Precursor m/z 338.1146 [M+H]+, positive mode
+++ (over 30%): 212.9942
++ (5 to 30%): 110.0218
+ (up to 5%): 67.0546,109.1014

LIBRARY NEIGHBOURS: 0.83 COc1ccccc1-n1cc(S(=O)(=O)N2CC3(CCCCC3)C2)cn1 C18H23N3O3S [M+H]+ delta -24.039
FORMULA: C13H18F3N3O2S
FRAGMENTS: 212.9942 C5H4F3N2O2S+; 109.1014 C8H13+
SMILES: O=S(=O)(NCCC1=CCCCC1)c1cnn(CC(F)(F)F)c1
NAME: N-[2-(cyclohex-1-en-1-yl)ethyl]-1-(2,2,2-trifluoroethyl)-1H-pyrazole-4-sulfonamide
INSTRUMENT: Bruker timsTOF Pro 2
COLLISION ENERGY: 40 eV
CCS: 168.1
